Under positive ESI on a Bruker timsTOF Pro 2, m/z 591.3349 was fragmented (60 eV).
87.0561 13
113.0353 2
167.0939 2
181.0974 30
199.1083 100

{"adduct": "[2M+H]+", "formula": "C13H21N5O3", "name": "rac-(1R,3S)-3-({[2-(3-ethyl-4H-1,2,4-triazol-4-yl)ethyl]carbamoyl}amino)cyclopentane-1-carboxylic acid", "smiles": "CCc1nncn1CCNC(=O)NC1CCC(C(=O)O)C1"}
